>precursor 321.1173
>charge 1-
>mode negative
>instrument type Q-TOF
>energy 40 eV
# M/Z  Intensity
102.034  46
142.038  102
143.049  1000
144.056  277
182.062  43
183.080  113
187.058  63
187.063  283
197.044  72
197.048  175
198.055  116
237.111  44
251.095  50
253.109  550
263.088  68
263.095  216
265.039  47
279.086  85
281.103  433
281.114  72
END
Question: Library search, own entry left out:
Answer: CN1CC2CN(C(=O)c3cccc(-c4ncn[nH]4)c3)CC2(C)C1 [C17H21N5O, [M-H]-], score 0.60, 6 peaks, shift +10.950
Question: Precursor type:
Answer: [M-H]-
Question: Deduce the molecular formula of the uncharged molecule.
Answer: C15H16F2N4O2
Question: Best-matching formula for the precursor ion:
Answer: C15H15F2N4O2-
Question: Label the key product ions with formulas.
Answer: 281.103 C15H13N4O2-, 253.109 C14H13N4O-, 187.063 C9H7N4O-, 144.056 C8H6N3-, 143.049 C10H7O-, 102.034 C7H4N-
Question: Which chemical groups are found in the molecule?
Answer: amide; alcohol; benzene ring; piperidine
Question: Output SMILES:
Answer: O=C(c1cccc(-c2ncn[nH]2)c1)N1CCC(O)(C(F)F)CC1
